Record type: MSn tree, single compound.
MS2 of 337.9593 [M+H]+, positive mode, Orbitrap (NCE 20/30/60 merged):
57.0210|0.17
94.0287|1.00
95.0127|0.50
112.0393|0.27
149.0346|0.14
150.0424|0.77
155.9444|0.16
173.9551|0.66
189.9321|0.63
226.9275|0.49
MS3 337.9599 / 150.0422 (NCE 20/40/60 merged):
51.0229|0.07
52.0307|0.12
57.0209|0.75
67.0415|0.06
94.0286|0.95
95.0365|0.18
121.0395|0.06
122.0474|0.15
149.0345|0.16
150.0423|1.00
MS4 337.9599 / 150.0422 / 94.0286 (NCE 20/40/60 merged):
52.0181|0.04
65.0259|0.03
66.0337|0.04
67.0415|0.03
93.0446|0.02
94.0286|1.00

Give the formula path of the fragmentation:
C12H9BrN3O2S+, minus C5H3BrNS gives C7H6N2O2+
Give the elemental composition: C12H8BrN3O2S. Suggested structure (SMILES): Brc1ccc(SCc2noc(-c3ccco3)n2)nc1.
